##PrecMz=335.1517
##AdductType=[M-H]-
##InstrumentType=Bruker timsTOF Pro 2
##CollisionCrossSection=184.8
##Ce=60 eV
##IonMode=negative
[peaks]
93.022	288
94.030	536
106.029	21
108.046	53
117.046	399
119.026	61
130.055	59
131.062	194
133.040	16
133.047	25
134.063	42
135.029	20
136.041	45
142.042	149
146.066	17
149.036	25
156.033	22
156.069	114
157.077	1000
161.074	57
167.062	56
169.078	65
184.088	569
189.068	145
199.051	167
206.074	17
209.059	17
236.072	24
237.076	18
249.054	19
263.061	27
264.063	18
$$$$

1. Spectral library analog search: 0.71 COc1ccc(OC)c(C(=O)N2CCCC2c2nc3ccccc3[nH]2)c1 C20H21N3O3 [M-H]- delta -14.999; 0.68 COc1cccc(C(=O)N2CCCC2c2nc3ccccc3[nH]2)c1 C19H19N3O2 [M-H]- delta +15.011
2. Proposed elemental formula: C19H20N4O2
3. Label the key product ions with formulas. 189.068 C10H9N2O2-, 184.088 C11H10N3-, 169.078 C11H9N2-, 157.077 C10H9N2-, 156.069 C10H8N2-, 131.062 C8H7N2-, 117.046 C7H5N2-, 94.030 C5H4NO-
4. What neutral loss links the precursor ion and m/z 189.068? C9H10N2
5. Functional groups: amide, benzene ring, pyridine, pyrrolidine, imidazole
6. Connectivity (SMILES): c1cccc2nc(C3CCCN3C(=O)c3cc[nH]c(=O)c3)n(CC)c12
